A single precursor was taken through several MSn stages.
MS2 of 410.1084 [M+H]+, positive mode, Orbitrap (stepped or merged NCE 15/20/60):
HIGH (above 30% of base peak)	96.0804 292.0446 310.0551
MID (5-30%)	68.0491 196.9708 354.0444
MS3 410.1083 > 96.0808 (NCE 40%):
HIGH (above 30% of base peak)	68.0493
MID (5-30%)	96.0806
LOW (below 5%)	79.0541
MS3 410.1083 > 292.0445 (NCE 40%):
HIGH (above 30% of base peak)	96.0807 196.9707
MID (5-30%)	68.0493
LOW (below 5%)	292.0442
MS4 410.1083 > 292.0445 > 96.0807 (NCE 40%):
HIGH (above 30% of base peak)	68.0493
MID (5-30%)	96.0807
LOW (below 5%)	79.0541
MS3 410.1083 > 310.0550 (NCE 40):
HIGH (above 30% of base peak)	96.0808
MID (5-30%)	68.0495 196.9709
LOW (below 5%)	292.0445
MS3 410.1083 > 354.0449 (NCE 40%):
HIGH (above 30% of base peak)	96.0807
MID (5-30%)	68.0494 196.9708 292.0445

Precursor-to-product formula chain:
C18H25BrN3O3+ -(C12H15BrN2O3)-> C6H10N+
C18H25BrN3O3+ -(C5H10O3)-> C13H15BrN3+ -(C7H5BrN2)-> C6H10N+
C18H25BrN3O3+ -(C5H8O2)-> C13H17BrN3O+
C18H25BrN3O3+ -(C4H8)-> C14H17BrN3O3+
Molecular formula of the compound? C18H24BrN3O3
What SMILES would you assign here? O(C(=O)N1C2CCC(C2)C1C(=O)Nc1ccc(Br)cc1N)C(C)(C)C
